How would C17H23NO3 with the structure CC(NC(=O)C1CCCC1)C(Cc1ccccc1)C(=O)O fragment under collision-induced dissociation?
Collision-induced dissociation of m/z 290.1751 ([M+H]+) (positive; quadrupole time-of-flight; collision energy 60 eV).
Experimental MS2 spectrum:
strong (>30%): 91.0550 [C7H7+]
medium (5-30%): 131.0861 [C10H11+] 129.0701 [C10H9+] 116.0624 [C9H8+] 115.0547 [C9H7+] 69.0706 [C5H9+]
weak (<5%): 128.0627 [C10H8+] 103.0541 [C8H7+]
